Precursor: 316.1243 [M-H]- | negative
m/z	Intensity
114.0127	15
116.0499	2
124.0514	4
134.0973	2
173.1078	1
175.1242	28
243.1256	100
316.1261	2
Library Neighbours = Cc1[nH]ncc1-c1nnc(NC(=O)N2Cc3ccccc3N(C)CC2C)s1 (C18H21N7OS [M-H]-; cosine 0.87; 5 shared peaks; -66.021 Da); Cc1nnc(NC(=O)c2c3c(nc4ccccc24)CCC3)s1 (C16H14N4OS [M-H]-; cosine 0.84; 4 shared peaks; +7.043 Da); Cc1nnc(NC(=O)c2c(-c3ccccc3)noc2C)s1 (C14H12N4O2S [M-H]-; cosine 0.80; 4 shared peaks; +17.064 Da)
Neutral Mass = 317.1310
Formula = C15H19N5OS
Fragments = 175.1242 C11H15N2-; 114.0127 C3H4N3S-
Smiles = Cc1nnc(NC(=O)N2Cc3ccccc3N(C)CC2C)s1
Instrument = Bruker timsTOF Pro 2
Collision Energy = 40 eV
